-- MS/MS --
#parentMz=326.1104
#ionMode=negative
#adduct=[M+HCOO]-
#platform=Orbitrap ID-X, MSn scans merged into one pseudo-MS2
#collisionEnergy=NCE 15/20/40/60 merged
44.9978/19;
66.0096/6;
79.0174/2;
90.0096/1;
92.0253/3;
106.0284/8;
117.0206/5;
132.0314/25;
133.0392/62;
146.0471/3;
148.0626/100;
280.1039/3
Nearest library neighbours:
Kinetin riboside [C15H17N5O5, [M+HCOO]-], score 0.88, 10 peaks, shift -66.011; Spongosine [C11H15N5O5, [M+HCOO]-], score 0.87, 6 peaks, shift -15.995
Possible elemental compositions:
C11H15N5O4 (-0.7 ppm), C10H19NO8 (+4.0 ppm), C12H16FN5S (+4.1 ppm); 9 CHNOPSFCl formulas within 5 ppm
Deduce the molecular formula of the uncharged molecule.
C11H15N5O4
Best-matching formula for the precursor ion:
C12H16N5O6-
Class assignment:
Nucleosides, nucleotides, and analogues > Purine nucleosides
Functional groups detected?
alcohol, imidazole, pyrimidine
Any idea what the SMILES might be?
CNc1ncnc2c1ncn2C1OC(CO)C(O)C1O
Name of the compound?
N6-Methyladenosine
